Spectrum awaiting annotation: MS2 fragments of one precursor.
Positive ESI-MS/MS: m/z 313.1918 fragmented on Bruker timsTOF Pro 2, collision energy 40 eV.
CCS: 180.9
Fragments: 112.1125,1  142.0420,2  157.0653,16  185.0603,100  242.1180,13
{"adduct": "[M+H]+", "formula": "C19H24N2O2", "smiles": "COc1ccc2cc(C(=O)NCCCN3CCCC3)ccc2c1"}
